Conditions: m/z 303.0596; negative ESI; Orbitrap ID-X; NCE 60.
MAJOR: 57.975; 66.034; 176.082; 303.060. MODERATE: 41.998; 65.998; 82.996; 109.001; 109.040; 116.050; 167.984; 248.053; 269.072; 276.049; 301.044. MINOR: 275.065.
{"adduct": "[M-H]-", "precursor_ion": "C18H11N2OS-", "fragments": "276.049 C17H10NOS-, 248.053 C16H10NS-, 41.998 CNO-", "diagnostic_ions": "41.998 = cyanate", "formula": "C18H12N2OS", "rdbe": "14", "smiles": "N#Cc1c(-c2cccs2)c2c([nH]c1=O)-c1ccccc1CC2", "name": "2-oxo-4-(2-thienyl)-1,2,5,6-tetrahydrobenzo[h]quinoline-3-carbonitrile"}
